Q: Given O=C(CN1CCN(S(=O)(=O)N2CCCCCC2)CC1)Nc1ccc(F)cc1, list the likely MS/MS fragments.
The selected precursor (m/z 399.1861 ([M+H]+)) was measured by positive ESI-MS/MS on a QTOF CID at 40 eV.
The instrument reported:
mass:
84.0677 85.0758 97.0761 99.0919 112.1123 113.0712 124.0561 150.0351 163.0540 165.0495 193.0776 235.1127 236.1193 260.1425 272.0847 300.0813
Height:
0.05 0.39 0.26 0.51 0.12 0.09 0.05 0.16 1.00 0.05 0.21 0.05 0.17 0.08 0.04 0.04
Ion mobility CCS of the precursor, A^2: 200.2
